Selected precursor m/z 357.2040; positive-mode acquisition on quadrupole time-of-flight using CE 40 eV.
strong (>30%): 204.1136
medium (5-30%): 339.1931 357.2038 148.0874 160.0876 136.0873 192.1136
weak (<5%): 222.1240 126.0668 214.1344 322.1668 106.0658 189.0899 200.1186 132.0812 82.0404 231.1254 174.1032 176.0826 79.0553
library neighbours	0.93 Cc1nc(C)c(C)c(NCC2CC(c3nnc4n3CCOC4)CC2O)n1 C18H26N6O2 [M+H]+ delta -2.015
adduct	[M+H]+
neutral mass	356.1961
candidate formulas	C18H24N6O2 (+1.8 ppm), C15H28ClF3N4 (+3.5 ppm), C19H33O2PS (+8.0 ppm); 49 CHNOPSFCl formulas within 10 ppm
formula	C18H24N6O2
precursor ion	C18H25N6O2+
fragments	339.1931 C18H23N6O+; 204.1136 C11H14N3O+; 160.0876 C9H10N3+; 148.0874 C8H10N3+; 136.0873 C7H10N3+
smiles	OC1CC(c2nnc3n2CCOC3)CC1CNc1ncnc2c1CCC2
